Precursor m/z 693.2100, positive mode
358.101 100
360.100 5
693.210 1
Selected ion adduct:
[2M+Na]+
Formula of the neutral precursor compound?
C13H19F2N3O3S
MS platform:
Bruker timsTOF Pro 2
Collision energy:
20 eV
Collision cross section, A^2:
253.4
